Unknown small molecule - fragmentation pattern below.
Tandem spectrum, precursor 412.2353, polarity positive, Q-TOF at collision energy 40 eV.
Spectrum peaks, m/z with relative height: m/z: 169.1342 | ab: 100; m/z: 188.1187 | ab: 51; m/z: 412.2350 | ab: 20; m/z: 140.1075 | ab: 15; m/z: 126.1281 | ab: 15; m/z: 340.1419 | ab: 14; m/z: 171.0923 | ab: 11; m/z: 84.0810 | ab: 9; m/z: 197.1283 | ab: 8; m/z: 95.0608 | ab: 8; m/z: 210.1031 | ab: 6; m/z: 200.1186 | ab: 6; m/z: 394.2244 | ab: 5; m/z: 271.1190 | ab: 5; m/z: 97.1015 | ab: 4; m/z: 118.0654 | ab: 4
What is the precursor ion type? [M+H]+. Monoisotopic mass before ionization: 411.2270. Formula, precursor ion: C22H30N5O3+. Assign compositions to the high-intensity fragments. 340.1419 C17H18N5O3+, 197.1283 C10H17N2O2+, 188.1187 C11H14N3+, 171.0923 C11H11N2+, 169.1342 C9H17N2O+, 140.1075 C8H14NO+, 126.1281 C8H16N+, 84.0810 C5H10N+. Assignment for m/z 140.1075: C8H14NO+. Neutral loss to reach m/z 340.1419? C5H12. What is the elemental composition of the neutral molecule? C22H29N5O3. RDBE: 11. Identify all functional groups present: amide, imide, urea, benzene ring, pyrazole. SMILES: CCCC1(CCC)NC(=O)N(CC(=O)Nc2c(C)nn(-c3ccccc3)c2C)C1=O.
